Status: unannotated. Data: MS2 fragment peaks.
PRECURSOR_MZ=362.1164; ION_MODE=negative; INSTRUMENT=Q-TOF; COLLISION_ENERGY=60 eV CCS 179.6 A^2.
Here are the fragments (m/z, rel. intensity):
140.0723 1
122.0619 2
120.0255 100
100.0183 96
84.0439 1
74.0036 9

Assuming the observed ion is [M+HCOO]-, M is 362.1164 - 44.9982 = 317.1182 Da.
Note: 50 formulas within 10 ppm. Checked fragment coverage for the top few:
C16H16FN3O3 +2.0 ppm, 100%
C12H15N9S +3.4 ppm, 100%
C14H13F2N7 -5.8 ppm, 100%
C16H16F5N -6.6 ppm, 100%
The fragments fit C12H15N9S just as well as C16H16FN3O3, but the true formula is C16H16FN3O3 (+2.0 ppm, RDBE 10).
Fragment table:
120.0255 C7H3FN-, loss of C10H14N2O5
100.0183 C7H2N-, loss of C10H15FN2O5
74.0036 C5N-, loss of C12H17FN2O5
This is (3aR,7aR)-2-(3-cyano-4-fluorobenzoyl)-octahydropyrano[3,4-c]pyrrole-7a-carboxamide (C16H16FN3O3): N#Cc1cc(C(=O)N2CC3COCCC3(C(N)=O)C2)ccc1F
